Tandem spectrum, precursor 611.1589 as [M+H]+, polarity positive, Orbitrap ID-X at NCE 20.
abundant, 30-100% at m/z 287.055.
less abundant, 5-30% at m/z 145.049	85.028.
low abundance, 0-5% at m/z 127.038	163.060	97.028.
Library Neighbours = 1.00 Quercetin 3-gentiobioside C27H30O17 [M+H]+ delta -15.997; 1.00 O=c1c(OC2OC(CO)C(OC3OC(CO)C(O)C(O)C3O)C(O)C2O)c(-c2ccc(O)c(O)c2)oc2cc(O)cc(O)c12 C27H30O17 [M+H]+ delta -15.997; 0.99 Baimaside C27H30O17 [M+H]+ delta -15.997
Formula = C27H30O16
Fragments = 287.055 C15H11O6+, 145.049 C6H9O4+, 127.038 C6H7O3+, 85.028 C4H5O2+
Class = Phenylpropanoids and polyketides / Flavonoids
Np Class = Shikimates and Phenylpropanoids; Flavonoids; Flavonols
Smiles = OC1C(O)C(COC2OC(CO)C(O)C(O)C2O)OC(Oc2c(-c3ccc(O)cc3)oc3cc(O)cc(O)c3c2=O)C1O
Name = Kaempferol 3-O-gentiobioside
Reported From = Senna alata, Tribulus terrestris, Meconopsis horridula and others
